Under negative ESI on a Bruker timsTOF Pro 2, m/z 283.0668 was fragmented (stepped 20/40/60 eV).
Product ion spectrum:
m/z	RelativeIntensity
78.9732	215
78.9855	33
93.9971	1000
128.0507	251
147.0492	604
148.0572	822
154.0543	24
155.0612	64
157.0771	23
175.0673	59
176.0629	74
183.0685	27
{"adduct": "[M-H]-", "formula": "C11H13FN4O2S", "smiles": "Cc1cccc(F)c1-n1cc(CNS(C)(=O)=O)nn1"}
